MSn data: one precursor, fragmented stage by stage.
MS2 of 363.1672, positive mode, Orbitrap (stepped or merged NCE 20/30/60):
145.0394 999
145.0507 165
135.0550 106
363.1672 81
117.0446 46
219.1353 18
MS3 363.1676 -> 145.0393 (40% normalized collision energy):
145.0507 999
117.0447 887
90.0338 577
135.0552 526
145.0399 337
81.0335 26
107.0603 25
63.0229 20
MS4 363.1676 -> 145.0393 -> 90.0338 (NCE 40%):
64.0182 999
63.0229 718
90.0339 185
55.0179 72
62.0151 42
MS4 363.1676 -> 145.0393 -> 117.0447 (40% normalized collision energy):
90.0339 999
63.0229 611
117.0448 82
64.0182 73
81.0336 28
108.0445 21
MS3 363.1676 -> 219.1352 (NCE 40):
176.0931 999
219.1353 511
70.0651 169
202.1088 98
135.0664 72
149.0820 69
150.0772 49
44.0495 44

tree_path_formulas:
C18H19N8O+ -(C10H14N6)-> C8H5N2O+ -(C2HNO)-> C6H4N+
C18H19N8O+ -(C10H14N6)-> C8H5N2O+ -(CO)-> C7H5N2+
C18H19N8O+ -(C8H4N2O)-> C10H15N6+
Determine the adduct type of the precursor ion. [M+H]+
Assigned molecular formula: C18H18N8O
Structure, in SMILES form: c12ncnc(N3CCN(C(=O)c4ccc5nc[nH]c5c4)CC3)c1cnn2C
